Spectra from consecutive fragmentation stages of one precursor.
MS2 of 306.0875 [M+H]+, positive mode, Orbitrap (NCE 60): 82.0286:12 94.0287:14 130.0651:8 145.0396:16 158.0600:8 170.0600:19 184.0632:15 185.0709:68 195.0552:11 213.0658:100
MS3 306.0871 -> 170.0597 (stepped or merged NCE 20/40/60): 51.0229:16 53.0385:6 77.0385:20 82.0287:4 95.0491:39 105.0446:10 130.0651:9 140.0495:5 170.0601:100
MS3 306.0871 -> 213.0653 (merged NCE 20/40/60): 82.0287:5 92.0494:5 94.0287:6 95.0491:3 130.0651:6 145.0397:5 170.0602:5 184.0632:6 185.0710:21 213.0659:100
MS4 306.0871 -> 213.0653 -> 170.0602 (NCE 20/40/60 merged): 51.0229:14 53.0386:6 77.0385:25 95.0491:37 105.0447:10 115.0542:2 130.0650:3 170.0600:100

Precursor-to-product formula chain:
C17H12N3O3+ -(C5H3NO)-> C12H9N2O2+ -(CHNO)-> C11H8NO+
{"formula": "C17H11N3O3", "smiles": "O=c1c2ccccc2nc(-c2ccco2)n1N=Cc1ccco1"}
